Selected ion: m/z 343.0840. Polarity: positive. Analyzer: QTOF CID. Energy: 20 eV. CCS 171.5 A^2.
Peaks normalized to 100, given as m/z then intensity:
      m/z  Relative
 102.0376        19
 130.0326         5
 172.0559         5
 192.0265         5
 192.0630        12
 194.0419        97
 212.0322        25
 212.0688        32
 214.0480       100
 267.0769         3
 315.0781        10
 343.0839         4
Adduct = [M+H]+
Formula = C14H13F3N4OS
Smiles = O=C(c1cn(-c2ccccc2C(F)(F)F)nn1)N1CCSCC1
